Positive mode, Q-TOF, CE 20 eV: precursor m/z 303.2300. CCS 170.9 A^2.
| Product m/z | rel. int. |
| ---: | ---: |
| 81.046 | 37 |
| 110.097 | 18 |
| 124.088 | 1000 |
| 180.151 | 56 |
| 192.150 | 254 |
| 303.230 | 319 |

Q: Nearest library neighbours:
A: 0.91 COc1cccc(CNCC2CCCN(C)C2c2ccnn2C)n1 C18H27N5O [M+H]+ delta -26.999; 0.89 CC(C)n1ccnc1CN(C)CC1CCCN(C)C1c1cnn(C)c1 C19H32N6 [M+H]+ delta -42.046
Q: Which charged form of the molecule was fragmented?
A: [M+H]+
Q: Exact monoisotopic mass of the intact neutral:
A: 302.2219
Q: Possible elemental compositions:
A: C18H29F3 (+1.9 ppm), C16H26N6 (+2.7 ppm), C15H31ClN4 (-3.3 ppm); 8 CHNOPSFCl formulas within 10 ppm
Q: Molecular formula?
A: C16H26N6
Q: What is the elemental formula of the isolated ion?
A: C16H27N6+
Q: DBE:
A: 7
Q: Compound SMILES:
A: CN(Cc1ncc[nH]1)CC1CCCN(C)C1c1cnn(C)c1
Q: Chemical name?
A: [(1H-imidazol-2-yl)methyl](methyl){[(2R,3S)-1-methyl-2-(1-methyl-1H-pyrazol-4-yl)piperidin-3-yl]methyl}amine
